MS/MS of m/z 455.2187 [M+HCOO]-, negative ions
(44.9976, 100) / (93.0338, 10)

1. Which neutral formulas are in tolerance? C24H30N2O4 (-0.1 ppm), C18H36Cl2N4O2 (-2.5 ppm), C19H39ClN2OS2 (+3.1 ppm), C24H33ClF2O (+4.1 ppm); 38 CHNOPSFCl formulas within 5 ppm
2. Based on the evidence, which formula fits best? C24H30N2O4
3. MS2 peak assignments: 44.9976 CHO2-
4. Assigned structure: CCCCOc1ccc(C(=O)NCC2CCN(C(=O)Oc3ccccc3)CC2)cc1
5. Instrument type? Orbitrap ID-X
6. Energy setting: stepped or merged NCE 15/20/60
